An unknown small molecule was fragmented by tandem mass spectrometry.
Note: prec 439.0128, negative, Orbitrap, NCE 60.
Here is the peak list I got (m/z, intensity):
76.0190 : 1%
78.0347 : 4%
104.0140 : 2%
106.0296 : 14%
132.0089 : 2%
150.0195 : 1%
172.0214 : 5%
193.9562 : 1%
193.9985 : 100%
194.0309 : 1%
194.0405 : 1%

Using [M+HCOO]-, the arithmetic 439.0128 - 44.9982 gives 394.0146 Da for M.
Elemental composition C15H8ClF5N2O3 (+0.6 ppm, RDBE 10), picked from 118 formulas within 5 ppm.
Working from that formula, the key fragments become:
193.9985 C7H4ClF3N-, loss of C9H5F2NO5
172.0214 C7H4F2NO2-, loss of C9H5ClF3NO3
106.0296 C6H4NO-, loss of C10H5ClF5NO4
78.0347 C5H4N-, loss of C11H5ClF5NO5
Suggested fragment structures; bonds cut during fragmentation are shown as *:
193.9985 *Nc1ccc(Cl)c(C(F)(F)F)c1
172.0214 *Nc1ccc2c(c1)OC(F)(F)O2
Verdict: O=C(Nc1ccc2c(c1)OC(F)(F)O2)Nc1ccc(Cl)c(C(F)(F)F)c1 (formula C15H8ClF5N2O3).
